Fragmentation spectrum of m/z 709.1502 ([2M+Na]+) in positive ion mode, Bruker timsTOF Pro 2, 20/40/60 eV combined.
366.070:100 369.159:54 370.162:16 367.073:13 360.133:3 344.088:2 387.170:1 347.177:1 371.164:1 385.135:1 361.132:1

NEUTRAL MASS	343.0802
FORMULA	C14H15F2N3O3S
